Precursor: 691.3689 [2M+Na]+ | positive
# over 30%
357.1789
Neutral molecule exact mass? 334.1893
So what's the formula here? C18H26N2O4
Identify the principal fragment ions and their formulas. 357.1789 C18H26N2NaO4+
MS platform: Bruker timsTOF Pro 2
Which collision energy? 40 eV
Collision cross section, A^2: 257.7
